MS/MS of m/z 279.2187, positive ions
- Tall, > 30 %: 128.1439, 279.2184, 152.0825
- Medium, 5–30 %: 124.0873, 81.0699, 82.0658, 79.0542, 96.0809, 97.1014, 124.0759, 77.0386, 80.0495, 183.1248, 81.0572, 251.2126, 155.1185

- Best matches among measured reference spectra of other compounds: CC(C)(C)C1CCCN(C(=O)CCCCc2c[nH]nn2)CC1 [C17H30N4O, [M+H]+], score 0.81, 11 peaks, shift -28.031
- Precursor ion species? [M+H]+
- Which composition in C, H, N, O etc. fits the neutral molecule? C15H26N4O
- Structure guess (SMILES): CC1CCC(N(C)C(=O)CCCCc2c[nH]nn2)CC1
- Name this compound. N-methyl-N-(4-methylcyclohexyl)-5-(1H-1,2,3-triazol-4-yl)pentanamide
- Instrument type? Bruker timsTOF Pro 2
- Energy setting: stepped 20/40/60 eV
- CCS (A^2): 172.4
